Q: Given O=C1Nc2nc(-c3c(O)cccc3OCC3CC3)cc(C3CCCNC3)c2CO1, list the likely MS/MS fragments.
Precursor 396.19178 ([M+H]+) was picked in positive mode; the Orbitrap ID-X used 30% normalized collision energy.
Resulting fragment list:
>30%: 55.05416 [C4H7+] 298.15524 [C17H20N3O2+] 324.13422 [C18H18N3O3+] 352.20160 [C21H26N3O2+]. 5-30%: 281.12857 [C17H17N2O2+] 310.15512 [C18H20N3O2+] 342.14468 [C18H20N3O4+] 396.19177 [C22H26N3O4+].
